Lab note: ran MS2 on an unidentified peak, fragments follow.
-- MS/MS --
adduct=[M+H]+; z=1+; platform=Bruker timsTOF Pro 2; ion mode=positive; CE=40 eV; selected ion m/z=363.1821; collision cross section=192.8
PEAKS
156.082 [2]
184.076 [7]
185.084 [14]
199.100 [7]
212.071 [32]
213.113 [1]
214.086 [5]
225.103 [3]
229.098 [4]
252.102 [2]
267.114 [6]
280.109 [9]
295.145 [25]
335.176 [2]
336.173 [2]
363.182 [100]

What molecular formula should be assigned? C21H22N4O2. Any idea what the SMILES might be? Cc1ccc(C(=O)N2CCCCC2c2cn[nH]c2)cc1Oc1ccncc1.
